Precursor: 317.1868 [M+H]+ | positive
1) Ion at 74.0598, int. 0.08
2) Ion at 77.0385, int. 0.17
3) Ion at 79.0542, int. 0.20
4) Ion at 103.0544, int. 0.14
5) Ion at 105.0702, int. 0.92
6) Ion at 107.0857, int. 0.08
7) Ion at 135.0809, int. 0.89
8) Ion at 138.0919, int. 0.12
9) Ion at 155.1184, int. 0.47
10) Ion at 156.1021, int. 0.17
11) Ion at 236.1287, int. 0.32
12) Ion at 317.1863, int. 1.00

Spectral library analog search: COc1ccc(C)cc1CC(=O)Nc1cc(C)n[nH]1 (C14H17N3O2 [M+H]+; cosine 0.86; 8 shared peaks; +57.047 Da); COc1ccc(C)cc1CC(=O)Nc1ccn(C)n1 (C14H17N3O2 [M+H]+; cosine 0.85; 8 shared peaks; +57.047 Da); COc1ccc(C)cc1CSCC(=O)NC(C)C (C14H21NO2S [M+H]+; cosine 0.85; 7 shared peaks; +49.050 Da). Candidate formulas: C18H24N2O3 (+2.6 ppm), C8H25FN8O2S (-3.2 ppm), C15H28N2O3S (-8.0 ppm); 24 CHNOPSFCl formulas within 10 ppm. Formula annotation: C18H24N2O3. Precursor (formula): C18H25N2O3+. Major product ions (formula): 155.1184 C8H15N2O+; 135.0809 C9H11O+; 105.0702 C8H9+. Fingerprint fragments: 77.0385 = phenyl. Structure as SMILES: COc1ccc(C)cc1CC(=O)N1CC(NC(=O)C2CCC2)C1. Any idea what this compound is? N-{1-[2-(2-methoxy-5-methylphenyl)acetyl]azetidin-3-yl}cyclobutanecarboxamide. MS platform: Bruker timsTOF Pro 2. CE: 20/40/60 eV combined. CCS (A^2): 179.1.
